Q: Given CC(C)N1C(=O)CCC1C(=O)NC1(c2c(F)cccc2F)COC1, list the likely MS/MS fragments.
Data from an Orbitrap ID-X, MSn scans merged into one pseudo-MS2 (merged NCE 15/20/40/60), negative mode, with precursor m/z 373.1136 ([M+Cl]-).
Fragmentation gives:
137.0403 (100), 149.0718 (26), 165.0355 (58), 287.1203 (50, C16H16FN2O2-), 317.1321 (55, C17H18FN2O3-), 327.1087 (43), 337.1386 (45, C17H19F2N2O3-), 373.1154 (62)
